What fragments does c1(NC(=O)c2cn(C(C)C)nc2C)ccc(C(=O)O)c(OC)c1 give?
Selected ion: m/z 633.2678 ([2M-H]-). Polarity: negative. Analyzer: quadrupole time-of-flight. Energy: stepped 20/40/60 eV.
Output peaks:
mass/charge|Rel. Int.
123.0930|4
256.1093|2
257.1173|3
272.1410|52
316.1311|100
Collision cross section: 251.9
